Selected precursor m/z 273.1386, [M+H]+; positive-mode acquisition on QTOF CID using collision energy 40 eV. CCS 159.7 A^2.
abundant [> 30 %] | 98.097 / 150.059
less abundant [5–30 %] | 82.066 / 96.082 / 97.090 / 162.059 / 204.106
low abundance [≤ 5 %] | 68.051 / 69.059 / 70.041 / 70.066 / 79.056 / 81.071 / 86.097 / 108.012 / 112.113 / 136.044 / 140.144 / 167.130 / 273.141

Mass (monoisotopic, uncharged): 272.1307. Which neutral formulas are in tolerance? C11H20N4O2S (+2.3 ppm), C8H19ClF2N6 (-5.3 ppm), C8H18F2N4O4 (+6.3 ppm); 16 CHNOPSFCl formulas within 10 ppm. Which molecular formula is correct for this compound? C11H20N4O2S. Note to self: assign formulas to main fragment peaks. 150.059 C5H12NO2S+; 98.097 C6H12N+; 97.090 C6H11N+. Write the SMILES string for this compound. CCCS(=O)(=O)N1CCCC(Cn2cncn2)C1.
